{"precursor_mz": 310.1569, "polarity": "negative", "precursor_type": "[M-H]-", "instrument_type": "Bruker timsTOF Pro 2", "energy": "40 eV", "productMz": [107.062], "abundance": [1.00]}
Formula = C18H21N3O2
Smiles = Cc1ccncc1NC(=O)NCC1CCOC1c1ccccc1
